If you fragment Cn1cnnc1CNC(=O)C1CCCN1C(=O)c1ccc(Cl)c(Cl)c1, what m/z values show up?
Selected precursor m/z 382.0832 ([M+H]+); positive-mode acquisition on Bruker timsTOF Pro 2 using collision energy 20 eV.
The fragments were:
[
113.0829=0.03 (C4H9N4+)
172.9564=0.15 (C7H3Cl2O+)
242.0138=0.93 (C11H10Cl2NO+)
270.0088=0.47 (C12H10Cl2NO2+)
364.0724=0.18 (C16H16Cl2N5O+)
382.0831=1.00 (C16H18Cl2N5O2+)
]
